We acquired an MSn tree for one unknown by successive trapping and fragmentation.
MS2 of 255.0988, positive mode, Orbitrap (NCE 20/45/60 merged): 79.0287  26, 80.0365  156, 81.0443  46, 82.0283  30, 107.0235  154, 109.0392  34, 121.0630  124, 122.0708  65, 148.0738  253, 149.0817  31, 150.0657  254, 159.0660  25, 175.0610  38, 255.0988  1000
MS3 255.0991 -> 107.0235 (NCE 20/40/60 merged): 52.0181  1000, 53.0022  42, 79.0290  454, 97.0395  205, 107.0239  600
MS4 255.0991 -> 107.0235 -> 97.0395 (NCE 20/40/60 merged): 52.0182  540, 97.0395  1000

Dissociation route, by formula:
C12H11N6O+ -(C7H8N4)-> C5H3N2O+
Adduct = [M+H]+
Formula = C12H10N6O
Smiles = Cc1nc2ccc(NC(=O)c3cncnc3)cn2n1
